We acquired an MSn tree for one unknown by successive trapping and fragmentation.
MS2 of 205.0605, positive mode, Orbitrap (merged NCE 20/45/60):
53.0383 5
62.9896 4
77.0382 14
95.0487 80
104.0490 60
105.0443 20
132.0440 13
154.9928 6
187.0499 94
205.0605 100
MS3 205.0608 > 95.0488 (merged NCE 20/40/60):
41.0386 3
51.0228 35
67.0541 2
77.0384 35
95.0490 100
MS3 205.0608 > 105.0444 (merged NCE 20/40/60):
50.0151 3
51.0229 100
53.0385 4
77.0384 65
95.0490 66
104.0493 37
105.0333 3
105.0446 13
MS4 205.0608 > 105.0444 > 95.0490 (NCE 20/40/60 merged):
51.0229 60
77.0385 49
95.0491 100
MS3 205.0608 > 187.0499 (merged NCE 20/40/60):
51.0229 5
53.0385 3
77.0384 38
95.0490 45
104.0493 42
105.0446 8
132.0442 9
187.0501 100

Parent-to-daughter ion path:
C10H9N2O3+ -(H2O)-> C10H7N2O2+
- How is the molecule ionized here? [M+H]+
- Empirical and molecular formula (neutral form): C10H8N2O3
- Proposed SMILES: O=C(O)c1nn(-c2ccccc2)cc1O
